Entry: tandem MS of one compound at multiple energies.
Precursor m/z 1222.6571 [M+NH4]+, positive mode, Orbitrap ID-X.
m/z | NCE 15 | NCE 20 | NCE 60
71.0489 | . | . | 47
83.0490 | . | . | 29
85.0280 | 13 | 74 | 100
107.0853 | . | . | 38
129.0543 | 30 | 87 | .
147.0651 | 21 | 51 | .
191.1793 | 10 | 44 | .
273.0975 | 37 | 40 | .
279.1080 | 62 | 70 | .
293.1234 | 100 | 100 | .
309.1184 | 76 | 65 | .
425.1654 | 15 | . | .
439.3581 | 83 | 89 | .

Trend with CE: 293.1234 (C12H21O8+) dominant early, 85.0280 (C4H5O2+) dominant late.
1. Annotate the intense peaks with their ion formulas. 425.1654 C17H29O12+, 309.1184 C12H21O9+, 293.1234 C12H21O8+, 279.1080 C11H19O8+, 273.0975 C12H17O7+, 147.0651 C6H11O4+, 129.0543 C6H9O3+, 85.0280 C4H5O2+
2. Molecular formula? C59H96O25
3. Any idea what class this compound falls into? Lipids and lipid-like molecules > Prenol lipids > Terpene glycosides
4. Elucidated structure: C1CC2(C(=O)OC3OC(CO)C(OC4OC(C)C(O)C(O)C4O)C(O)C3O)CCC(C)(C)CC2C2=CCC3C4(C)CCC(OC5OCC(O)C(O)C5OC5OC(CO)C(O)C(O)C5OC5OC(C)C(O)C(O)C5O)C(C)(C)C4CCC3(C)C12C
